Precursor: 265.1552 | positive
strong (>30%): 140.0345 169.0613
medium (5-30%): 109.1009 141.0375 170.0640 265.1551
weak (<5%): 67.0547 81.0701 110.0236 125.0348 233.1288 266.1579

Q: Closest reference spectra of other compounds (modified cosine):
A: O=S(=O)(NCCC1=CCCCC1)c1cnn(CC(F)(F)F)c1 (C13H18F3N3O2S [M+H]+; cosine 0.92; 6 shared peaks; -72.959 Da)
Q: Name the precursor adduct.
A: [M+H-H2O]+
Q: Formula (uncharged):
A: C14H22N2O4
Q: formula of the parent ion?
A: C14H21N2O3+
Q: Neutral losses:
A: CH4O (methanol) to 233.1288
Q: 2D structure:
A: COCc1nocc1C(=O)NCC1(O)CCCC1(C)C
Q: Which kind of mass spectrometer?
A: Bruker timsTOF Pro 2
Q: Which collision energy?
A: stepped 20/40/60 eV
Q: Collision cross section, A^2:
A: 160.5
